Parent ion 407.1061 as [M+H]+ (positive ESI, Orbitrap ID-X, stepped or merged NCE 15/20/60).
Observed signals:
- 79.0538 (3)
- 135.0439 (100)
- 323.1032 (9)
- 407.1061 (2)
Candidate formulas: C22H18N2O4S (+0.2 ppm), C11H23FN4O7S2 (-1.0 ppm), C11H18ClF3N6O5 (+2.2 ppm), C12H19N6O8P (-3.4 ppm); 112 CHNOPSFCl formulas within 5 ppm
Formula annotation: C22H18N2O4S
Which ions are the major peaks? 323.1032 C18H15N2O4+, 135.0439 C8H7O2+, 79.0538 C6H7+
Structurally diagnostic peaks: 135.0439 = methylenedioxybenzyl or methoxybenzoyl
Tentative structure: c1(C2C(=O)N(c3ccccc3)CC(=O)N2Cc2ccc3c(c2)OCO3)cccs1
Name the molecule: 4-[(2H-1,3-BENZODIOXOL-5-YL)METHYL]-1-PHENYL-3-(THIOPHEN-2-YL)PIPERAZINE-2,5-DIONE
